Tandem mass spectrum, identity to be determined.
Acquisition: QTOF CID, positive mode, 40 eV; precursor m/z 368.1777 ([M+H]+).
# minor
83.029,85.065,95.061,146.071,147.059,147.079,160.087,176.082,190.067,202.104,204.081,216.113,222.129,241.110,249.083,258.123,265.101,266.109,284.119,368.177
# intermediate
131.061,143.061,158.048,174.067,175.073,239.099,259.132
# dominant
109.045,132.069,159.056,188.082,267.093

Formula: C21H22FN3O2
Smiles: O=c1cc(CN(Cc2cccc(F)c2)CC2CCCO2)nc2ccccn12
